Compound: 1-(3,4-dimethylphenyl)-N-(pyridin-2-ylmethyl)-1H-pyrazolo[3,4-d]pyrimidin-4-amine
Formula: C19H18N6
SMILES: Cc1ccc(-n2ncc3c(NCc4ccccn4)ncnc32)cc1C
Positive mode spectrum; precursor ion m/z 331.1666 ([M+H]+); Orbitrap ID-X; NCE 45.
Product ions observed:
mzs = [331.1662,110.0598,314.1398,92.0492,239.1164,287.1291,238.1084,225.1133];
intensities = [1.00,0.87,0.68,0.48,0.47,0.24,0.17,0.13];
